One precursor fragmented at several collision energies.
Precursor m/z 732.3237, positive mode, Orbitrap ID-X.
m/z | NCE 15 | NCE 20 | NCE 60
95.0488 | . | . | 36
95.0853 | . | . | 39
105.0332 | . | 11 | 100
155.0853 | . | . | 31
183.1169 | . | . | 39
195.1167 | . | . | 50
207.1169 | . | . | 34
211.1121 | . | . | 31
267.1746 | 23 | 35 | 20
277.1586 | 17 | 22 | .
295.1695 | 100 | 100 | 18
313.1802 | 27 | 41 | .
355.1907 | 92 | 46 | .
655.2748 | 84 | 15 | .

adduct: [M+NH4]+
formula: C37H46O14
np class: Terpenoids; Diterpenoids; Segetane diterpenoids
smiles: CC(=O)OCC(=O)OC1C2C(OC(=O)c3ccccc3)C(C)CC2(O)C(OC(C)=O)C2(C)C3CC(C)(C)C(=O)C3CC1(OC(C)=O)C2OC(C)=O
